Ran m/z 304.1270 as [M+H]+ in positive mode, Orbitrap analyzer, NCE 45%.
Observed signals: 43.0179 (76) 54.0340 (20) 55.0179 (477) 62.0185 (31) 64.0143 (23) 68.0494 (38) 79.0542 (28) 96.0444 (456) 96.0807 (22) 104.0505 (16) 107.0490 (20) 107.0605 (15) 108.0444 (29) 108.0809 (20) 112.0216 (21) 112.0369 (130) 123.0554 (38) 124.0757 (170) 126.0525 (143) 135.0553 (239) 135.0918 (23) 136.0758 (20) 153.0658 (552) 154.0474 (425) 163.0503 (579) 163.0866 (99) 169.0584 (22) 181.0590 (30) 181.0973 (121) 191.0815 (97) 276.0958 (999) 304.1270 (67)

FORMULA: C13H16F3N3O2
GROUPS: amide; pyrimidine; trifluoromethyl
SMILES: CN(CC(F)(F)F)C(=O)Cn1cnc(C2CCC2)cc1=O
